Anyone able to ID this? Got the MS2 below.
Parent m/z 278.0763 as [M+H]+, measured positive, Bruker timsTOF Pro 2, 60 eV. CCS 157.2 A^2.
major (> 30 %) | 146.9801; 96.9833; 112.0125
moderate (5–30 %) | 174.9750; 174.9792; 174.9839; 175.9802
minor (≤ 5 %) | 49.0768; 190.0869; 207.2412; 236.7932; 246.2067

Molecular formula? C12H14ClF2NO2. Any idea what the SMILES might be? Clc1cc(F)c(C(=O)NCCC(O)CC)cc1F.
